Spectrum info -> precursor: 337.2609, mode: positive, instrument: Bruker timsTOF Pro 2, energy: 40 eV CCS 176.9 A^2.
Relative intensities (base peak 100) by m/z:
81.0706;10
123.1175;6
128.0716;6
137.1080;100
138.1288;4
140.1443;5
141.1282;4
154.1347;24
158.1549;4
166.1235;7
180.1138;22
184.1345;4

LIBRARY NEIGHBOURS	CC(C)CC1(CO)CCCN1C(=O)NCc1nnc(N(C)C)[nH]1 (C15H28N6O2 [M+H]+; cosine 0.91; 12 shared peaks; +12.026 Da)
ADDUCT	[M+H]+
FORMULA	C18H32N4O2
FRAGMENTS	180.1138 C9H14N3O+, 154.1347 C8H16N3+, 137.1080 C8H13N2+
RDBE	5
SMILES	Cc1nn(C)c(C)c1CCNC(=O)N1CCCC1(CO)CC(C)C
